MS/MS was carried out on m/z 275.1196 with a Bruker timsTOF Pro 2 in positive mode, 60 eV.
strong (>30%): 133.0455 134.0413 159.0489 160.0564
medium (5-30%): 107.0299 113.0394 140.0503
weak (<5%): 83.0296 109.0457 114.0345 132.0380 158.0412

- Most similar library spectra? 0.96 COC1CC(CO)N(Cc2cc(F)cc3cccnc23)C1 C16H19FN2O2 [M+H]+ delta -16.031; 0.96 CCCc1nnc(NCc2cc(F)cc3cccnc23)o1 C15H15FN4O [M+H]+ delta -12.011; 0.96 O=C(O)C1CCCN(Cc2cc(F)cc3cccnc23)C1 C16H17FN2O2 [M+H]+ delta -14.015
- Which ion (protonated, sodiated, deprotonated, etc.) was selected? [M+H]+
- Monoisotopic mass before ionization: 274.1118
- Based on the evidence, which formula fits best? C15H15FN2O2
- Can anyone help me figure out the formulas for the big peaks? 160.0564 C10H7FN+; 159.0489 C10H6FN+; 158.0412 C10H5FN+
- Double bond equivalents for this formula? 9
- Report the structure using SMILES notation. O=C(O)C1CCCN1Cc1ccc(F)c2cccnc12
